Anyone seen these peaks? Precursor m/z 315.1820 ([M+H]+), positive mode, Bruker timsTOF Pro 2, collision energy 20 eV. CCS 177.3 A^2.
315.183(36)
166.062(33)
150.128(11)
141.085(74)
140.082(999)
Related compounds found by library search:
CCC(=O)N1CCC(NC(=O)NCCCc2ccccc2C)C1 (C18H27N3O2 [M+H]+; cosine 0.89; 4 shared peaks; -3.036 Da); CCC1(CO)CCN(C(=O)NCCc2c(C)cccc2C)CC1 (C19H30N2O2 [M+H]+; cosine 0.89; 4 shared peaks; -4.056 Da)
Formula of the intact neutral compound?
C17H22N4O2
Groups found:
methoxy, urea, benzene ring, pyrimidine
2D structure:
O=C(Nc1cc(COC)ncn1)NC(C)CCc1ccccc1
So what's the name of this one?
3-[6-(methoxymethyl)pyrimidin-4-yl]-1-(4-phenylbutan-2-yl)urea
